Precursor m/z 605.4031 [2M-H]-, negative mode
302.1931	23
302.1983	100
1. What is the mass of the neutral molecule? 303.2059
2. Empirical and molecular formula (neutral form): C16H25N5O
3. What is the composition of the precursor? C32H49N10O2-
4. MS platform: Bruker timsTOF Pro 2
5. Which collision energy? 20 eV
6. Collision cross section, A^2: 255.9
